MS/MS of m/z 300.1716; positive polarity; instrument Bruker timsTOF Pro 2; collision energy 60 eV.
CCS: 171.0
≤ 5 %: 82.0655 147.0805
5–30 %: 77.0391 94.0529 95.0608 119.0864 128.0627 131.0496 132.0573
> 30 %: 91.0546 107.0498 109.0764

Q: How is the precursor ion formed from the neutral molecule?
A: [M+H]+
Q: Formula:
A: C17H21N3O2
Q: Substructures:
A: amide; benzene ring; pyrazole
Q: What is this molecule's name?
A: 2-(1-methyl-1H-pyrazol-5-yl)-N-(2,3,4,5-tetrahydro-1-benzoxepin-5-yl)propanamide
Q: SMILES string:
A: CC(C(=O)NC1CCCOc2ccccc21)c1ccnn1C
